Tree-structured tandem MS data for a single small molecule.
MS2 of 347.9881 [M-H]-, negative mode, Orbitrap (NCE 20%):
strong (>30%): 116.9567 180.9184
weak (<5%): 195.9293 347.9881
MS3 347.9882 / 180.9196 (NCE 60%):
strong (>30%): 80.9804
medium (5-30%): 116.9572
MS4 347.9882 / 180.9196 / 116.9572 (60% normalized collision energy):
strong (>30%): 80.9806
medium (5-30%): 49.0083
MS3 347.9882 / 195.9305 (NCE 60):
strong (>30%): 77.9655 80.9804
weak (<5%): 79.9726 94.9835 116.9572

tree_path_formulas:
C11H11ClN3O4S2-, minus C7H9N3O2 gives C4H2ClO2S2-, minus O2S gives C4H2ClS-
C11H11ClN3O4S2-, minus C7H8N2O2 gives C4H3ClNO2S2-
So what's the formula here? C11H12ClN3O4S2. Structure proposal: Cc1c(C(NS(=O)(=O)c2ccc(Cl)s2)C(=O)O)cnn1C.
